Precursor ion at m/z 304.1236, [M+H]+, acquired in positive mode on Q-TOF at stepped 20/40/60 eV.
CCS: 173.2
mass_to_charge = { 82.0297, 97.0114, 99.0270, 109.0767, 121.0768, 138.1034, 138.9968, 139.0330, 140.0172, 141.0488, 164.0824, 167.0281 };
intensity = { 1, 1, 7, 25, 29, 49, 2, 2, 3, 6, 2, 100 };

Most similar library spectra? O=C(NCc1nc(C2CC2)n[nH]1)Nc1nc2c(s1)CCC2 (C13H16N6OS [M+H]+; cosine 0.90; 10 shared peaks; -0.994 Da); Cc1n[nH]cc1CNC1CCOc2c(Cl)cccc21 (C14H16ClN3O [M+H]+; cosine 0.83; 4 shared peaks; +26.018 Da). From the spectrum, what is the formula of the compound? C14H17N5OS. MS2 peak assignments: 167.0281 C7H7N2OS+, 138.1034 C7H12N3+, 121.0768 C7H9N2+. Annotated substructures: urea, thiazole, pyrimidine. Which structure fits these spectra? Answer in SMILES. Cc1cnc(CCNC(=O)Nc2nc3c(s2)CCC3)nc1.
